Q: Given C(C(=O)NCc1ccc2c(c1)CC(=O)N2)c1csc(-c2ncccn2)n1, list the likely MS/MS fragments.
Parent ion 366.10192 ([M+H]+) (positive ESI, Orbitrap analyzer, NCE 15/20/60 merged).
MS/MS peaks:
70.99503 -> 4
91.05421 -> 6
117.05737 -> 2
118.06515 -> 57
146.05994 -> 75
176.02792 -> 35
194.03839 -> 3
204.02285 -> 6
221.04935 -> 100
366.10167 -> 6
